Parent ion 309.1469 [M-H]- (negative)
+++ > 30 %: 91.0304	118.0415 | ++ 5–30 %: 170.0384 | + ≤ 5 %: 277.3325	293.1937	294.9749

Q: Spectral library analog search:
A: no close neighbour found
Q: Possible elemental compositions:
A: C16H18N6O (-0.1 ppm), C13H27O6P (-1.1 ppm), C13H24F2N2O2S (+4.9 ppm); 31 CHNOPSFCl formulas within 10 ppm
Q: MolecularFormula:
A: C16H18N6O
Q: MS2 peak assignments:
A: 118.0415 C6H4N3-, 91.0304 C5H3N2-
Q: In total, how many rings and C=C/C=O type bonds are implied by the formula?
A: 11
Q: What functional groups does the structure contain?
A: lactam; nitrile; pyridine; pyrazole
Q: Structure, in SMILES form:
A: Cc1c(C2C(Nc3ccc(C#N)cn3)CC(=O)N2C)cnn1C
Q: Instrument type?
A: Bruker timsTOF Pro 2
Q: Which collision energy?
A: 60 eV
Q: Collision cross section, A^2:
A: 186.5
